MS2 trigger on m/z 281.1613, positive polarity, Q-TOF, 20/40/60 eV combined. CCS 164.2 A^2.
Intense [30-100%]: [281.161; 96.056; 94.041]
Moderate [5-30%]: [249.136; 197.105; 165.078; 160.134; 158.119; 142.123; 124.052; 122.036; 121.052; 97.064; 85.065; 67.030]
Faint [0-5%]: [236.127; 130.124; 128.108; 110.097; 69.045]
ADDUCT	[M+H]+
PRECURSOR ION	C13H21N4O3+
FORMULA	C13H20N4O3
RDBE	6
GROUPS	amide, methoxy, aniline nitrogen
SMILES	COCCN(C(=O)c1nccnc1N)C1CCOC1C
